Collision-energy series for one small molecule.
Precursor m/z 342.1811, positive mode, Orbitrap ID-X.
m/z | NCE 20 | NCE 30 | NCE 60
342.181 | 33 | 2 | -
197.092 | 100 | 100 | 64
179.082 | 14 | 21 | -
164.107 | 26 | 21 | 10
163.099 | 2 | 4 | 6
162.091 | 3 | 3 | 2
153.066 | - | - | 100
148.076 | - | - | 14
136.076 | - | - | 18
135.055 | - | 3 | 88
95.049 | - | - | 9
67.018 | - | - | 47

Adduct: [M+H]+
Which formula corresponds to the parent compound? C19H23N3O3
Compound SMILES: c1c(OC)ccc2c1CCCN2C(=O)c1n[nH]c2c1CC(C)OC2C
